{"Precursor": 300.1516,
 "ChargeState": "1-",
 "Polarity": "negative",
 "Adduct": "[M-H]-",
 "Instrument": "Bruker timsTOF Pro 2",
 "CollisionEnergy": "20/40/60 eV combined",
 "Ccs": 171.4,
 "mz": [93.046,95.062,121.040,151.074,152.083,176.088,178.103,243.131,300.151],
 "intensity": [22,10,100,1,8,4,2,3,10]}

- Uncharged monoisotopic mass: 301.1590
- What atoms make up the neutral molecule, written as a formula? C17H20FN3O
- Structural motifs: amide, benzene ring, pyrazole, aryl fluoride
- Molecular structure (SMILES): Cc1cc(CC(=O)N(C)C(c2ccc(F)cc2)C2CC2)n[nH]1
